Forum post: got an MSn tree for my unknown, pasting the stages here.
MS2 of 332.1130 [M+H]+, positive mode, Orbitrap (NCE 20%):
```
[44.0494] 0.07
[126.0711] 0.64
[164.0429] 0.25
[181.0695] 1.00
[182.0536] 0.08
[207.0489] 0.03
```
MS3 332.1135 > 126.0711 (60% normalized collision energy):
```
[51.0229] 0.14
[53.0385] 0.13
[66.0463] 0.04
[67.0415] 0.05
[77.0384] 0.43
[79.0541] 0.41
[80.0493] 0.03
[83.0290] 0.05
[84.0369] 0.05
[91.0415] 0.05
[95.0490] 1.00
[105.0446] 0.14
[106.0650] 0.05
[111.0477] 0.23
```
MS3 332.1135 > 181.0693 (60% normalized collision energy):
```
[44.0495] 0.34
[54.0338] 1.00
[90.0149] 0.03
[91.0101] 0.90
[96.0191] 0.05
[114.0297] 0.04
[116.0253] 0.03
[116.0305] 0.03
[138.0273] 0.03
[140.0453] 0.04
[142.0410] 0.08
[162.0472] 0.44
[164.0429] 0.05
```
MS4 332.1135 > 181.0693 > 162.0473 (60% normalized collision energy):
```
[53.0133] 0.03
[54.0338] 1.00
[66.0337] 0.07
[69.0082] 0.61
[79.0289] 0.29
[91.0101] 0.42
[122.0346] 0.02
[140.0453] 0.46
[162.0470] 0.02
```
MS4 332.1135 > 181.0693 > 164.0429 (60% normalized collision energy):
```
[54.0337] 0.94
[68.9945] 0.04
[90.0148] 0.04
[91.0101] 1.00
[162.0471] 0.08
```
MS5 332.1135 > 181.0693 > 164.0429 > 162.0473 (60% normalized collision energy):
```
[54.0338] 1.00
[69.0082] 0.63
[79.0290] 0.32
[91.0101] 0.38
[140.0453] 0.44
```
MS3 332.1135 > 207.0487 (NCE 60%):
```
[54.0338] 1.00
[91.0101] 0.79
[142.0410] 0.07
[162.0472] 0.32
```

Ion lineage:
C13H14F4N5O+ -(C6H5F3N4O)-> C7H9FN+
C13H14F4N5O+ -(C8H6FNO)-> C5H8F3N4+ -(H3N)-> C5H5F3N3+
C13H14F4N5O+ -(C7H8FN)-> C6H6F3N4O+
1. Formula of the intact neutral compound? C13H13F4N5O
2. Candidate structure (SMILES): Cc1cccc(NC(=O)NC(C)c2nc(C(F)(F)F)n[nH]2)c1F
